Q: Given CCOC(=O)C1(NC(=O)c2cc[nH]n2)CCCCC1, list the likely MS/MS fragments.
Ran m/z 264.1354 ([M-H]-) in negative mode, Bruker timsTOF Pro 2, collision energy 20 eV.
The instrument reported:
- MAJOR (30-100%): 174.1019 190.0967 218.0942
- MODERATE (5-30%): 92.0242 174.1215 192.1154 200.0839 264.1328
